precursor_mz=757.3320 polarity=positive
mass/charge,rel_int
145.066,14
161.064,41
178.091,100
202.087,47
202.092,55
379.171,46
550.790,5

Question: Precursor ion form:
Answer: [2M+H]+
Question: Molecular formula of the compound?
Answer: C19H26N2O4S
Question: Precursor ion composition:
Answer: C38H53N4O8S2+
Question: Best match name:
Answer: 4-(4-hydroxyphenyl)-N-(4-methanesulfonylcyclohexyl)-1,2,3,6-tetrahydropyridine-1-carboxamide
Question: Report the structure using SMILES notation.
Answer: CS(=O)(=O)C1CCC(NC(=O)N2CC=C(c3ccc(O)cc3)CC2)CC1
Question: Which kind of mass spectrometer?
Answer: Bruker timsTOF Pro 2
Question: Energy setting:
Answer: 60 eV
